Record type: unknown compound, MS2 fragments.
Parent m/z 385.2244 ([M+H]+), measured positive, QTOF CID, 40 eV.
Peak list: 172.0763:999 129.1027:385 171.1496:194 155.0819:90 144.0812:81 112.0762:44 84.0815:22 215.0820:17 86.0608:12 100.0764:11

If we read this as [M+H]+, the neutral should be 385.2244 - 1.0073 = 384.2171 Da.
At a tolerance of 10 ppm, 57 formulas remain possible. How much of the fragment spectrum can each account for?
C14H28N10OS +0.8 ppm, 92%
C12H30FN8O3P +2.3 ppm, 92%
C21H28N4O3 +2.6 ppm, 98%
C15H29N8O2P +5.2 ppm, 97%
C14H25FN10O2 +6.6 ppm, 97%
Chosen: C21H28N4O3. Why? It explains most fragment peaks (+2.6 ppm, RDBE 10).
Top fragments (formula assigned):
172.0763 C11H10NO+, loss of C10H19N3O2
171.1496 C9H19N2O+, loss of C12H10N2O2
155.0819 C7H11N2O2+, loss of C14H18N2O
144.0812 C10H10N+, loss of C11H19N3O3
129.1027 C6H13N2O+, loss of C15H16N2O2
Putative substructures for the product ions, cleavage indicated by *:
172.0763 *Cc1cc2ccccc2n(C)c1=O
171.1496 *N1CC(N2CCOCC2)CC1C
129.1027 *NC(=O)N1CC(*)CC1C
Note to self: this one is CC1CC(N2CCOCC2)CN1C(=O)NCc1cc2ccccc2n(C)c1=O, C21H28N4O3.
